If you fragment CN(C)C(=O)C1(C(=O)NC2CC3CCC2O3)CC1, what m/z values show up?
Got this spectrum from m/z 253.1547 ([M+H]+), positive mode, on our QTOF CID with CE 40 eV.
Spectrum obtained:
97.0291:100
72.0453:72
140.0714:44
79.0549:44
97.0659:24
95.0502:17
77.0394:15
94.0656:9
69.0339:5
114.0555:4
208.0982:4
112.0761:3
122.0608:2
96.0451:2
CCS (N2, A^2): 159.5
